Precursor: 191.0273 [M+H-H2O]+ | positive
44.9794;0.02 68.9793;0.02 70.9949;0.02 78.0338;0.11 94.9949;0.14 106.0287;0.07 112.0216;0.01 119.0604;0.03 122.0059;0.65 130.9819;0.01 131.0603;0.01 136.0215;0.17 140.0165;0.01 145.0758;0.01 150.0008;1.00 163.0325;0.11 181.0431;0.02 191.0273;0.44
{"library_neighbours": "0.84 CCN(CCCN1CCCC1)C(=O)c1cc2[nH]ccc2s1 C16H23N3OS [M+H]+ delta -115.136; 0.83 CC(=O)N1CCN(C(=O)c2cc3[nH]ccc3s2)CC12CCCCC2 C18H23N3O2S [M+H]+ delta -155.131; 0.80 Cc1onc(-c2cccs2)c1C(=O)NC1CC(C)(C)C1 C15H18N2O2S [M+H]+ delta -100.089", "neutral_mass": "208.0306", "candidate_formulas": "C9H8N2O2S (-0.3 ppm), C7H2F2N6 (-1.5 ppm), C8H10ClFO3 (+1.6 ppm), C7H10FO4P (+2.5 ppm), C9H5F5 (-2.7 ppm); 6 CHNOPSFCl formulas within 5 ppm", "formula": "C9H8N2O2S", "neutral_losses": "CO (carbon monoxide) to 163.0325", "smiles": "Cc1nc(-c2c[nH]cc2C(=O)O)cs1", "instrument": "Orbitrap ID-X", "collision_energy": "45% (normalized)"}
